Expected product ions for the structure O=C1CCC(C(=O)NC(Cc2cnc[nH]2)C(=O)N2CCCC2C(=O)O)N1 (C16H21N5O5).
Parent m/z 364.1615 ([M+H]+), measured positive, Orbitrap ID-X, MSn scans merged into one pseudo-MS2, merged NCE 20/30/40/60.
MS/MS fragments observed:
**dominant (30-100%)** 110.071 [C5H8N3+],176.082 [C9H10N3O+],221.103 [C10H13N4O2+],249.098 [C11H13N4O3+]
**intermediate (5-30%)** 56.049 [C3H6N+],70.065 [C4H8N+],81.045 [C4H5N2+],83.060 [C4H7N2+],84.044 [C4H6NO+],93.045 [C5H5N2+],116.071 [C5H10NO2+],148.087 [C8H10N3+],166.061 [C7H8N3O2+],204.077 [C10H10N3O2+],267.109 [C11H15N4O4+],364.162 [C16H22N5O5+]
